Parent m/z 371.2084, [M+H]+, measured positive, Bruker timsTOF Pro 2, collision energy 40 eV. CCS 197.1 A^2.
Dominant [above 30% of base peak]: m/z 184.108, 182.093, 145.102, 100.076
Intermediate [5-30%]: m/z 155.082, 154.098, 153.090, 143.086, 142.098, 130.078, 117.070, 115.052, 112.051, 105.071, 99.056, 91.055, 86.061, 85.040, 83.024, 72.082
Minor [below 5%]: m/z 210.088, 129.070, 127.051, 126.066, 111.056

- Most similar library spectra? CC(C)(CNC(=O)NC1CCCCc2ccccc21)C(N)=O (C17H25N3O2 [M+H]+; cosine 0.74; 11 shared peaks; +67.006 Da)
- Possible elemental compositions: C13H26N10OS (-0.1 ppm), C20H26N4O3 (+1.7 ppm), C18H28F2N4S (+2.3 ppm); 57 CHNOPSFCl formulas within 10 ppm
- Provide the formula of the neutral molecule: C20H26N4O3
- Which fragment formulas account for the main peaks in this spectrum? 184.108 C8H14N3O2+; 182.093 C8H12N3O2+; 145.102 C11H13+; 130.078 C10H10+; 117.070 C9H9+; 112.051 C4H6N3O+; 105.071 C8H9+; 100.076 C5H10NO+
- Are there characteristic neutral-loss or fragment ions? 100.076 = methylene-morpholinium
- Functional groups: urea; benzene ring; morpholine
- Output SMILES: Cc1nnc(C2CN(C(=O)NC3CC(c4ccccc4C)C3)CC(C)O2)o1
